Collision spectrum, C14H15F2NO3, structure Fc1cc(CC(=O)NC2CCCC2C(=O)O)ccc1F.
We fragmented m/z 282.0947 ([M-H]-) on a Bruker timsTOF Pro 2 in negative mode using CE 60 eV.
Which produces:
masses = [83.050, 107.031, 110.061, 127.037, 128.072, 153.015];
heights = [81, 57, 55, 88, 1000, 159];
assignment = ["C5H7O-", "", "C6H8NO-", "C7H5F2-", "C6H10NO2-", ""]
